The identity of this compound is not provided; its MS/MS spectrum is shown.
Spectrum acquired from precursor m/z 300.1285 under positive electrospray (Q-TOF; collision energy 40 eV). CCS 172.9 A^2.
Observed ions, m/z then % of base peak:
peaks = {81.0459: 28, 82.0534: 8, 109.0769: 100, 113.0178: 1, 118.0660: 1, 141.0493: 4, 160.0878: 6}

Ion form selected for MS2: [M+H]+. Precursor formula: C15H18N5S+. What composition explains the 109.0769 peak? C6H9N2+. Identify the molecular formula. C15H17N5S. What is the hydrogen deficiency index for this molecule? 10. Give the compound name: 3-{[(1-ethyl-1H-imidazol-2-yl)methyl]sulfanyl}-5-(4-methylphenyl)-4H-1,2,4-triazole. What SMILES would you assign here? CCn1ccnc1CSc1nnc(-c2ccc(C)cc2)[nH]1.
